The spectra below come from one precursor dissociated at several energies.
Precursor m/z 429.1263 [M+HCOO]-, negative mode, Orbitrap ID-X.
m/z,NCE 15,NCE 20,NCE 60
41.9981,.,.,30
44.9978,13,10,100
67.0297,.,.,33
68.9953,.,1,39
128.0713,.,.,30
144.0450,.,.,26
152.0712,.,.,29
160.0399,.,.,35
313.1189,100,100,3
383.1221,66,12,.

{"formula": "C18H19F3N2O4", "smiles": "O=C(NCC(O)(c1ccccc1)C(F)(F)F)c1coc(C2CCOCC2)n1"}
